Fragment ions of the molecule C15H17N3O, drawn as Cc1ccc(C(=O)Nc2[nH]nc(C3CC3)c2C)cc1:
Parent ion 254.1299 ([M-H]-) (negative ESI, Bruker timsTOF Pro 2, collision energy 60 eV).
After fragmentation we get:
m/z = 162.0668 159.0581 148.0519 147.0446 132.0559 122.0354 106.0404 90.0340
relative abundance = 100 23 12 7 15 3 6 8
label = [C8H8N3O-] - [C7H6N3O-] [C7H5N3O-] [C7H6N3-] [C5H4N3O-] [C5H4N3-] [C6H4N-]
